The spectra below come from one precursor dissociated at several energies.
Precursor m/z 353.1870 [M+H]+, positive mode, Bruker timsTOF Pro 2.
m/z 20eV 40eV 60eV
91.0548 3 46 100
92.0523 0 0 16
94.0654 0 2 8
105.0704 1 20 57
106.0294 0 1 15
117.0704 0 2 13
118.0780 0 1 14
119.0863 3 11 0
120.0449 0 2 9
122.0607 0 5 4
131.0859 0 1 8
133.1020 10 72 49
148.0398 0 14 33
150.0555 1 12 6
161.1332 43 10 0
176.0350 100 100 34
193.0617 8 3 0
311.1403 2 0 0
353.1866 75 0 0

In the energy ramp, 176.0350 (C9H6NO3+) starts as the base peak and 91.0548 (C7H7+) ends as it.
Question: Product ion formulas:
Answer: 176.0350 C9H6NO3+; 161.1332 C12H17+; 150.0555 C8H8NO2+; 148.0398 C8H6NO2+; 133.1020 C10H13+; 119.0863 C9H11+; 118.0780 C9H10+; 117.0704 C9H9+
Question: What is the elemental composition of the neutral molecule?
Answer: C21H24N2O3
Question: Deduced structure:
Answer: CC(Cc1ccc(C(C)C)cc1)NC(=O)c1ccc2c(c1)OCC(=O)N2
